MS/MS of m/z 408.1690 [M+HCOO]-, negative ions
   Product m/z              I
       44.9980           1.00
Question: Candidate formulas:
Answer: C13H27F2NO8 (+0.9 ppm), C19H26ClN3O2 (-1.5 ppm), C10H28ClFN7O2P (-1.8 ppm), C14H26ClF4N3O (+2.0 ppm); 27 CHNOPSFCl formulas within 5 ppm
Question: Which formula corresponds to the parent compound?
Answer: C19H26ClN3O2
Question: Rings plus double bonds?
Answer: 8
Question: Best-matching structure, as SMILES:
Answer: Cn1cc(CCNC(=O)NC2CCC(CO)CC2)c2ccc(Cl)cc21
Question: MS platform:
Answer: Orbitrap ID-X
Question: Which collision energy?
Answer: NCE 20%
